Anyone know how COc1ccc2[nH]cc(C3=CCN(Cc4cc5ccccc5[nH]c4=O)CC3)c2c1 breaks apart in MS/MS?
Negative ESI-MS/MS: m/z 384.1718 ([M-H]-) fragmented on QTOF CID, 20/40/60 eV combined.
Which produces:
# Medium
185.0710 [C11H9N2O-] 198.0931 [C13H12NO-] 384.1750
# Large
157.0525 [C10H7NO-] 173.0731 [C10H9N2O-] 183.0693 [C12H9NO-] 210.0798 [C13H10N2O-] 225.1028 [C14H13N2O-]
Collision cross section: 195.7
